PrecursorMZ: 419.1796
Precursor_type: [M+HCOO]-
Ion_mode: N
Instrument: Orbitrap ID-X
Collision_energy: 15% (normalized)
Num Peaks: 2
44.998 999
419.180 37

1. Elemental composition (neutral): C18H25F3N2O3
2. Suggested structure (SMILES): CC(CC1CCOC1)NC(=O)NCc1ccc(COCC(F)(F)F)cc1
